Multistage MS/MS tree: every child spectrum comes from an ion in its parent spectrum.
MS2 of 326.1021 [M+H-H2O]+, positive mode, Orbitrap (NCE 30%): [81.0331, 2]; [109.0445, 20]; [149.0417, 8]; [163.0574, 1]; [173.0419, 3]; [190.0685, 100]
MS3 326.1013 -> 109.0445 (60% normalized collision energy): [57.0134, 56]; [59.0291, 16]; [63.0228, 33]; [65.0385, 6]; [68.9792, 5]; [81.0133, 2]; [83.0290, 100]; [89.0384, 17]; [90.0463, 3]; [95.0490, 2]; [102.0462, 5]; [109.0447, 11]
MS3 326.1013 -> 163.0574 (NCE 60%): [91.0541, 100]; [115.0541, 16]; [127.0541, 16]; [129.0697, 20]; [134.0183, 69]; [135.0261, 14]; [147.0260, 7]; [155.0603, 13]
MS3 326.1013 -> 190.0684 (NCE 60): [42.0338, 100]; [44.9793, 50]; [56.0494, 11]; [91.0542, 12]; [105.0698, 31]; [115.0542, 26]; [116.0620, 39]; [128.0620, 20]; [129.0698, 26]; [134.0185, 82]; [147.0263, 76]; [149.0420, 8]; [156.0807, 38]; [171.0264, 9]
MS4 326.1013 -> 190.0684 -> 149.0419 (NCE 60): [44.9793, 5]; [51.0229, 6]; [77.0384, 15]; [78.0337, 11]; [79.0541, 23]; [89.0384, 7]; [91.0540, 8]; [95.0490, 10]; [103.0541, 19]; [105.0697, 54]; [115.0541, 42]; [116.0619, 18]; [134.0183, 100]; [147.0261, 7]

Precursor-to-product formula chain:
C19H17FNOS+ -(C12H11NOS)-> C7H6F+
C19H17FNOS+ -(C9H6FNO)-> C10H11S+
C19H17FNOS+ -(C8H5FO)-> C11H12NS+ -(C2H3N)-> C9H9S+
formula: C19H18FNO2S
smiles: CC(O)(CNC(=O)Cc1ccc(F)cc1)c1cc2ccccc2s1
